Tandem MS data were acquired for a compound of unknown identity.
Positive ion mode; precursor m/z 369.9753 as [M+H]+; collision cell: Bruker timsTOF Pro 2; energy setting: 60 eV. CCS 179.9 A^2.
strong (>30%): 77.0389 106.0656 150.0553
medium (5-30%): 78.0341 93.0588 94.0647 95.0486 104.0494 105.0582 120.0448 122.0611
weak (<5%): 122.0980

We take [M+H]+, so the intact neutral weighs 369.9753 - 1.0073 = 368.9680 Da.
Allowing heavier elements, C14H12BrNO4S fits at +2.7 ppm (RDBE 9).
Product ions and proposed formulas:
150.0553 C8H8NO2+, loss of C6H5BrO2S
122.0611 C7H8NO+, loss of C7H5BrO3S
106.0656 C7H8N+, loss of C7H5BrO4S
105.0582 C7H7N+, loss of C7H6BrO4S
104.0494 C7H6N+, loss of C7H7BrO4S
94.0647 C6H8N+, loss of C8H5BrO4S
77.0389 C6H5+, loss of C8H8BrNO4S; phenyl
The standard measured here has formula C14H12BrNO4S and structure Cc1cc(C(=O)O)ccc1NS(=O)(=O)c1cccc(Br)c1.
